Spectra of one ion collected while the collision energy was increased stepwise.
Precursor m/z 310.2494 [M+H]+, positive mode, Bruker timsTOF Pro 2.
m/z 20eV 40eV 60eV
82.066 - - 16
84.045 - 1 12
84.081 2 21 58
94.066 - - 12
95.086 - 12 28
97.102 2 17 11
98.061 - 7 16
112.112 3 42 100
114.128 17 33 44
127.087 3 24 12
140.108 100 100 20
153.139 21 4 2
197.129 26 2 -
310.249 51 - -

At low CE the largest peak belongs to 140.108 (C8H14NO+); by high CE, 112.112 (C7H14N+) is largest.
Question: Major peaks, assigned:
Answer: 197.129 C10H17N2O2+; 153.139 C9H17N2+; 140.108 C8H14NO+; 127.087 C6H11N2O+; 114.128 C7H16N+; 112.112 C7H14N+; 98.061 C5H8NO+; 97.102 C7H13+
Question: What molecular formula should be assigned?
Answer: C17H31N3O2
Question: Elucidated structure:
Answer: C1CN(C(=O)C(C)C)CCC1NC(=O)N1CCCCCCC1
